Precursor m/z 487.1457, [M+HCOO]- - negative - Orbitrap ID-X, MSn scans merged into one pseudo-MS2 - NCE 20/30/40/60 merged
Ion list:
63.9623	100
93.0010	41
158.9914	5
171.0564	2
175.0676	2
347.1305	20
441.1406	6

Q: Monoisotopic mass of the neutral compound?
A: 442.1475
Q: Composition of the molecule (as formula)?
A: C22H23FN4O3S
Q: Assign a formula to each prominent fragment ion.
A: 441.1406 C22H22FN4O3S-, 93.0010 C2H5O2S-, 63.9623 O2S-
Q: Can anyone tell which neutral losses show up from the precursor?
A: CH2O2 (formic acid from the adduct) to 441.1406
Q: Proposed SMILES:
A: CCS(=O)(=O)N1CCCc2cc(NC(=O)c3cc(-c4ccc(F)cc4)nn3C)ccc21
